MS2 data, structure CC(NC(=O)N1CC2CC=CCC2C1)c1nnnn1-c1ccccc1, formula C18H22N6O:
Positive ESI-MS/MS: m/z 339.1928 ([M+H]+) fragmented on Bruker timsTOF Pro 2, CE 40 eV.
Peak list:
70.029/6,
77.039/17,
79.055/100,
81.070/7,
91.055/25,
92.050/7,
93.070/38,
94.065/9,
95.086/5,
96.045/4,
104.050/8,
105.070/24,
107.086/91,
119.061/6,
121.065/11,
122.097/15,
124.113/27,
145.040/4,
145.076/31,
150.092/85
CCS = 185.9
